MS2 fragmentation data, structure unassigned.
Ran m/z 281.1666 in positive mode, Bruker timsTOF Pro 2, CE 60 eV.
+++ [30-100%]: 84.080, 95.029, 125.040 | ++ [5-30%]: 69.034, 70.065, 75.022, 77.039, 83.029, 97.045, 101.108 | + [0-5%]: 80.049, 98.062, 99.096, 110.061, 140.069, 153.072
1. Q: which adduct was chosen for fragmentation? [M+H]+
2. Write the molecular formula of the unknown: C15H21FN2O2
3. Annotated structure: c1ccc(F)c(OCCCC(=O)N2CCC(CN)C2)c1
